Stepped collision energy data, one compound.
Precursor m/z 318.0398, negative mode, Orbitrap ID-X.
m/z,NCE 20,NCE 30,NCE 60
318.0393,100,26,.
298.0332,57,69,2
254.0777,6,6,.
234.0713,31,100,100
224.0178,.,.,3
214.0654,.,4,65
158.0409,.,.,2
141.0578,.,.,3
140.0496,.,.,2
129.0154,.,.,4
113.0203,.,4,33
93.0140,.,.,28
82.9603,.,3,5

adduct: [M-H]-
formula: C16H11F2NO2S
smiles: O=S(=O)(Nc1ccc2ccccc2c1)c1c(F)cccc1F
